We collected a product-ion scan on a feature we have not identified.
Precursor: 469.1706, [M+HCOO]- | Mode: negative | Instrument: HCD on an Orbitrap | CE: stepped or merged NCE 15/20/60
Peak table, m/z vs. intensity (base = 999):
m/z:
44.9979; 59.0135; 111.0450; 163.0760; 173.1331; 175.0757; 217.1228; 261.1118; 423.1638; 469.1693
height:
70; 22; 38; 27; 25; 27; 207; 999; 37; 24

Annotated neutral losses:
CH2O2 (formic acid from the adduct) to 423.1638
Empirical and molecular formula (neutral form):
C21H28O9
Can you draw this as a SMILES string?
C=C1C(=O)OC2C=C(C)CCC=C(C(=O)OC3OC(CO)C(O)C(O)C3O)CCC12
Which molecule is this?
Ainsliaside B
